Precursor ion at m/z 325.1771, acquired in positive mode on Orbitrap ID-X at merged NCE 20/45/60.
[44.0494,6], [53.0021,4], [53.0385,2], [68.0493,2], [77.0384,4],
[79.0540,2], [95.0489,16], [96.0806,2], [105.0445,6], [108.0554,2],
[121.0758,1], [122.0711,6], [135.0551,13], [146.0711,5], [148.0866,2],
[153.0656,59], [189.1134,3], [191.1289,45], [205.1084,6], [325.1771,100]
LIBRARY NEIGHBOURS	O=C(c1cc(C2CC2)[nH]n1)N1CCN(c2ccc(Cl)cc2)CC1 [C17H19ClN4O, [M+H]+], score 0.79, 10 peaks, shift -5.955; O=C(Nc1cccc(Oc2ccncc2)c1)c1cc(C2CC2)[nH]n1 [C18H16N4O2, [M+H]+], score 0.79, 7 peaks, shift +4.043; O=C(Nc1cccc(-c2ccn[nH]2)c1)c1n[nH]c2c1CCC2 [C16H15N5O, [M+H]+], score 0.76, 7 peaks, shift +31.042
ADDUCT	[M+H]+
CANDIDATE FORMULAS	C17H20N6O (-0.1 ppm), C9H21F5N6O (+0.4 ppm), C13H25FN2O6 (+0.5 ppm), C14H29FN2OS2 (-2.2 ppm), C22H22F2 (+2.7 ppm); 19 CHNOPSFCl formulas within 5 ppm
FORMULA	C17H20N6O
SMILES	O=C(c1cc(C2CC2)[nH]n1)N1CC2CN(c3ncccn3)CC2C1
